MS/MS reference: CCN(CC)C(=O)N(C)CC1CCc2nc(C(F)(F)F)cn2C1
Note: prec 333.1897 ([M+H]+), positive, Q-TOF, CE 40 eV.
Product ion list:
100.0763	999
201.0639	744
72.0452	431
203.0795	394
189.0641	384
183.0734	312
181.0578	104
110.0609	68
CCS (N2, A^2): 173.7
